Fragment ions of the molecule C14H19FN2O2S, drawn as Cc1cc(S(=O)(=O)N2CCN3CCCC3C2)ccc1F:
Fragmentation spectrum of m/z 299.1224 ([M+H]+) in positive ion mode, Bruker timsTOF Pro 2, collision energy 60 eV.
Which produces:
**intense (above 30% of base peak)** 84.082 [C5H10N+]
**moderate (5-30%)** 96.082 [C6H10N+], 82.066 [C5H8N+], 81.058 [C5H7N+]
**faint (below 5%)** 109.046 [C7H6F+], 80.051
